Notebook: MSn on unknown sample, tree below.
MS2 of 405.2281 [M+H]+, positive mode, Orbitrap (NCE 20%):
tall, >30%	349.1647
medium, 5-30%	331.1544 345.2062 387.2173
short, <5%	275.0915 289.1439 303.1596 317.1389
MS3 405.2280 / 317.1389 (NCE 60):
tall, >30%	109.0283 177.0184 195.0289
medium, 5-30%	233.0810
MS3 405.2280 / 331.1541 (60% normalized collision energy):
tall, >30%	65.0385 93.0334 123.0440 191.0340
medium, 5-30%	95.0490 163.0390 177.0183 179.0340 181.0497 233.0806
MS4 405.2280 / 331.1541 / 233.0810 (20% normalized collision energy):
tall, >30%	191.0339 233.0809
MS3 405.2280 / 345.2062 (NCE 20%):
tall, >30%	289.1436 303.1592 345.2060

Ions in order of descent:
C23H33O6+, minus C5H12O gives C18H21O5+
C23H33O6+, minus C4H10O gives C19H23O5+, minus C6H10O gives C13H13O4+
C23H33O6+, minus C2H4O2 gives C21H29O4+
Formula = C23H32O6
Smiles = CCCC(CC(=O)O)c1c(OC)c(CC=C(C)C)c(O)c2c1OC(C)C(C)C2=O
